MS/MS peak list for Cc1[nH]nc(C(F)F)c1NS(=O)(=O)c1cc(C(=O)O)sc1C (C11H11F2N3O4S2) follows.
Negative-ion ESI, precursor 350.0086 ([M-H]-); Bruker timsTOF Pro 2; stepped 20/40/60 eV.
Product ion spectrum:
TALL (above 30% of base peak): 160.9737 [C5H5O2S2-]	266.0067 [C10H8N3O2S2-] | MEDIUM (5-30%): 97.0109	135.0145	190.0445	202.0438	286.0115 [C10H9FN3O2S2-]	330.0020 [C11H9FN3O4S2-]
